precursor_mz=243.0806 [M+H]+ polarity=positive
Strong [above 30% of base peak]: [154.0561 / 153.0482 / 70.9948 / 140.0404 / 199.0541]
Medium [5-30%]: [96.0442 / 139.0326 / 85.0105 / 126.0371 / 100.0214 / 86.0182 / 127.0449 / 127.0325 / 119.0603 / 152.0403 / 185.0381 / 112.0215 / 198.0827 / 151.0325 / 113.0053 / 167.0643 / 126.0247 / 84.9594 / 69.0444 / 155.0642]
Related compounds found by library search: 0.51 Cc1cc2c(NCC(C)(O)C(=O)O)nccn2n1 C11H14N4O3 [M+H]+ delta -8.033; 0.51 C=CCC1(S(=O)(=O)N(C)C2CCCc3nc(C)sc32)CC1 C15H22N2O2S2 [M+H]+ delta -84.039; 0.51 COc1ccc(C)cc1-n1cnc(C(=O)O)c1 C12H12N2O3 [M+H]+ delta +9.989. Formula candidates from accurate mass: C18H10O (+0.7 ppm), C8H8F2N6O (+2.3 ppm), C10H14N2O3S (+3.3 ppm), C9H19ClO3S (-4.2 ppm); 13 CHNOPSFCl formulas within 5 ppm. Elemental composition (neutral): C10H14N2O3S. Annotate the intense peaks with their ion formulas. 199.0541 C8H11N2O2S+, 154.0561 C7H10N2S+, 153.0482 C7H9N2S+, 152.0403 C7H8N2S+, 140.0404 C6H8N2S+, 139.0326 C6H7N2S+, 127.0325 C5H7N2S+, 100.0214 C4H6NS+. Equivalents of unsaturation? 5. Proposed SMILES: Cc1nc(N2CCOCC2)sc1CC(=O)O. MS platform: Orbitrap ID-X. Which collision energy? NCE 60%.
